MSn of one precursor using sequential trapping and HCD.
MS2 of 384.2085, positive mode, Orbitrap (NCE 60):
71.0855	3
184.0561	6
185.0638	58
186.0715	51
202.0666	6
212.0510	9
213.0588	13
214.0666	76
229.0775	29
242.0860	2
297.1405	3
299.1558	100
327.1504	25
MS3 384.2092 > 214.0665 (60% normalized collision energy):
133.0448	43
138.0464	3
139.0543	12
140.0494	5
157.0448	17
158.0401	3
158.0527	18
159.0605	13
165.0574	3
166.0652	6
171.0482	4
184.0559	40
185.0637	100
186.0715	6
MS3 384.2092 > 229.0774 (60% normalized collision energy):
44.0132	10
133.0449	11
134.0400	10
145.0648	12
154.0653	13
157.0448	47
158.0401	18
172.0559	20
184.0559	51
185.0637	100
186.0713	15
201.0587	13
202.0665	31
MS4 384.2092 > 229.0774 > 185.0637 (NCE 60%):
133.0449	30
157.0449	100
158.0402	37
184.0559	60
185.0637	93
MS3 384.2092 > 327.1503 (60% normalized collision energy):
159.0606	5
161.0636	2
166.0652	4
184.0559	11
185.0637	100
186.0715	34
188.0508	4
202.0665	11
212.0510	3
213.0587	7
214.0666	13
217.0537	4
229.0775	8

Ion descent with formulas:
C22H27FN3O2+ -(C9H18N2O)-> C13H9FNO+
C22H27FN3O2+ -(C9H17NO)-> C13H10FN2O+ -(CH2NO)-> C12H8FN+
C22H27FN3O2+ -(C3H7N)-> C19H20FN2O2+
Which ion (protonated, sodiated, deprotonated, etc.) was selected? [M+H]+
Give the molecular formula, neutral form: C22H26FN3O2
Structural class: Organoheterocyclic compounds > Pyridines and derivatives > Phenylpyridines
Candidate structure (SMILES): Cc1c(F)cc(C(=O)NC2CC2)cc1-c1ccc(C(=O)NCC(C)(C)C)cn1
Name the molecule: Losmapimod
